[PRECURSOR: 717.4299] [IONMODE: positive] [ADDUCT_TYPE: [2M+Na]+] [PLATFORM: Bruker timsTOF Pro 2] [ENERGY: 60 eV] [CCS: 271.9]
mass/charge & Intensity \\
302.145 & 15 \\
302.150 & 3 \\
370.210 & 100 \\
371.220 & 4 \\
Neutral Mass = 347.2209
Formula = C19H29N3O3
Fragments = 370.210 C19H29N3NaO3+
Smiles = COC1CC(CN(C)C(=O)c2ccc(OC3CCCC3)nc2)N(C)C1
